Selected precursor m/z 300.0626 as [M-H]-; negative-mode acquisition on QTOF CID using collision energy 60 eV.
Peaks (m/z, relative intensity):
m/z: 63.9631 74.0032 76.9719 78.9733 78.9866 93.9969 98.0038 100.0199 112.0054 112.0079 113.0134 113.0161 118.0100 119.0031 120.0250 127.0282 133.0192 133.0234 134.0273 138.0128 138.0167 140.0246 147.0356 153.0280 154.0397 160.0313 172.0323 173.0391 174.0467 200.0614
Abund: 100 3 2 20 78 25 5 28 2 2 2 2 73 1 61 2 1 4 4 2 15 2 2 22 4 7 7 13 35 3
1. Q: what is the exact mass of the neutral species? 301.0697
2. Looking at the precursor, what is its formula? C12H12F2N3O2S-
3. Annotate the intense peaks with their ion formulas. 174.0467 C9H5FN3-, 153.0280 C7H3F2N2-, 120.0250 C7H3FN-, 118.0100 C7HFN-, 93.9969 CH4NO2S-, 78.9866 CH3O2S-, 78.9733 HNO2S-, 63.9631 O2S-
4. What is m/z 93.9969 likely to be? CH4NO2S-
5. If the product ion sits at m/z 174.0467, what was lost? C3H7FO2S
6. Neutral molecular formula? C12H13F2N3O2S
7. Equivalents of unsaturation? 7
8. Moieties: aniline nitrogen, nitrile, sulfonamide, benzene ring, pyrrolidine, aryl fluoride
9. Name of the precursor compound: N-[1-(4-cyano-2,6-difluorophenyl)pyrrolidin-3-yl]methanesulfonamide
10. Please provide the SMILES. CS(=O)(=O)NC1CCN(c2c(F)cc(C#N)cc2F)C1
